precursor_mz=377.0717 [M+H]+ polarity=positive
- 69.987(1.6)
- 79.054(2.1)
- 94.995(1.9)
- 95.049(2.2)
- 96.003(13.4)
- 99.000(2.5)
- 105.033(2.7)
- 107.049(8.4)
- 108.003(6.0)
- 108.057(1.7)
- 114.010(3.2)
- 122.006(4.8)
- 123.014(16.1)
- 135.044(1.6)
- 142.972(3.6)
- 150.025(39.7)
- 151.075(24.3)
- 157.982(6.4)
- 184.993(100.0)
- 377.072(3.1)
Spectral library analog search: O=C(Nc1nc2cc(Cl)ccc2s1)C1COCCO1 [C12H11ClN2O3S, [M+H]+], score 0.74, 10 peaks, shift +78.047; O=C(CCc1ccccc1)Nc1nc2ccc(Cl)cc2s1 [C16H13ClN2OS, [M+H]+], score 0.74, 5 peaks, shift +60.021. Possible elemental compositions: C18H17ClN2O3S (-1.1 ppm), C11H23Cl2N4O2PS (-3.2 ppm), C13H11F3N4O6 (+3.6 ppm), C18H15Cl2FN4 (-3.6 ppm), C15H18ClFN2O4S (-4.1 ppm); 89 CHNOPSFCl formulas within 5 ppm. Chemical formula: C18H17ClN2O3S. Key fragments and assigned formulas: 184.993 C7H6ClN2S+, 151.075 C9H11O2+, 150.025 C7H6N2S+, 107.049 C7H7O+. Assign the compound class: Benzene and substituted derivatives / Methoxybenzenes. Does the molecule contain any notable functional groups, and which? amide; methoxy; benzene ring; thiazole; aryl chloride. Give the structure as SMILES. COc1ccc(CCC(=O)Nc2nc3ccc(Cl)cc3s2)cc1OC. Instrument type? Orbitrap ID-X, MSn scans merged into one pseudo-MS2. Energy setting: merged NCE 20/30/40/60.
